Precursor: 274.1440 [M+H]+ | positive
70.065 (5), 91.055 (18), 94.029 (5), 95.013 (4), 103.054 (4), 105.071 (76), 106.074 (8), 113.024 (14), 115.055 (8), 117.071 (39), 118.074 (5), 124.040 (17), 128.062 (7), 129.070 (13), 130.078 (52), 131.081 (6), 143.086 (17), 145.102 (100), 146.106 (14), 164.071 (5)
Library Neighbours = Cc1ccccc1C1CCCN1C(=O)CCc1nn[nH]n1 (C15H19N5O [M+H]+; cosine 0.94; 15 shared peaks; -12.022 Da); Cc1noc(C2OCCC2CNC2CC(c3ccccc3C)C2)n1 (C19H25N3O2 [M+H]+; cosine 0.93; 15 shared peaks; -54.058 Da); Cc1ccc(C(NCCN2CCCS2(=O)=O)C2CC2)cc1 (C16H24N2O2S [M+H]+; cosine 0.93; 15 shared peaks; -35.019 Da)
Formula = C16H19NO3
Fragments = 145.102 C11H13+, 130.078 C10H10+, 117.071 C9H9+, 105.071 C8H9+, 91.055 C7H7+
Smiles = Cc1ccccc1C1CCCN1C(=O)C1CC1C(=O)O
Name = 2-[2-(2-methylphenyl)pyrrolidine-1-carbonyl]cyclopropane-1-carboxylic acid
Instrument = Bruker timsTOF Pro 2
Collision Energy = 40 eV
Ccs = 161.4
